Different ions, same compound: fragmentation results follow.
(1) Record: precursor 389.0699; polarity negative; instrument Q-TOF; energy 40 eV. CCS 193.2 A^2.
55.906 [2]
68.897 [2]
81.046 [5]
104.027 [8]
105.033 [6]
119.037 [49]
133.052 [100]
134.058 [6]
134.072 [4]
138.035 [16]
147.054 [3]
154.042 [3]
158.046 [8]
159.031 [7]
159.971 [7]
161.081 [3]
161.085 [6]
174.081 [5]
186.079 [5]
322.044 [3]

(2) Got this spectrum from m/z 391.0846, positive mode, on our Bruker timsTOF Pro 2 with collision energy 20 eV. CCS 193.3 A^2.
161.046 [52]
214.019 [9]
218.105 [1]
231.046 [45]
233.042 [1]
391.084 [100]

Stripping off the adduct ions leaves 390.0772 from 389.0699 as [M-H]-; 390.0773 from 391.0846 as [M+H]+.
{"formula": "C17H16Cl2N6O", "fragments": "from the [M+H]+ precursor, 231.046 C10H13Cl2N2+; 214.019 C10H10Cl2N+; 161.046 C7H5N4O+", "smiles": "O=C(Cc1nc2ncccn2n1)NC1CCN(c2ccc(Cl)cc2Cl)C1"}
